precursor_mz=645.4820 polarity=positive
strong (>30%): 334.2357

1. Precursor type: [2M+Na]+
2. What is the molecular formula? C18H33NO3
3. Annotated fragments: 334.2357 C18H33NNaO3+
4. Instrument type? Bruker timsTOF Pro 2
5. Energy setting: 60 eV
6. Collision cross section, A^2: 266.6
